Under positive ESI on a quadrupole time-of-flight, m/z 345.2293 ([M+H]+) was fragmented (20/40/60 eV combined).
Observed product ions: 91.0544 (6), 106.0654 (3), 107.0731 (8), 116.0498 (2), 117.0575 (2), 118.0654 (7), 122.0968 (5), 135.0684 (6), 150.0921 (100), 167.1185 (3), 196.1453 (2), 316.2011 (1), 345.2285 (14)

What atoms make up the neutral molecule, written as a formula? C19H28N4O2. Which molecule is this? [(6-methoxy-2,4-dimethylpyridin-3-yl)methyl]({[(2R,3S)-2-(1-methyl-1H-pyrazol-5-yl)oxan-3-yl]methyl})amine. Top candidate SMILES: COc1cc(C)c(CNCC2CCCOC2c2ccnn2C)c(C)n1.
